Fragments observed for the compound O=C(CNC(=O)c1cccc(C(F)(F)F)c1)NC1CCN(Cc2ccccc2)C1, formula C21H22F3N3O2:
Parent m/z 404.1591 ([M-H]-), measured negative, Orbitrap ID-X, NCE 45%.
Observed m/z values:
S (> 30 %): 145.0262 [C7H4F3-]; 162.0351; 182.0413; 202.0474; 228.0268; 230.1288 [C13H16N3O-]; 258.1236 [C14H16N3O2-]
M (5–30 %): 41.9980 [CNO-]; 156.0318 [C9H4N2O-]; 184.0369 [C9H5F3N-]; 189.0159; 200.0320; 404.1584 [C21H21F3N3O2-]
W (≤ 5 %): 99.0195 [C3H3N2O2-]; 185.0345
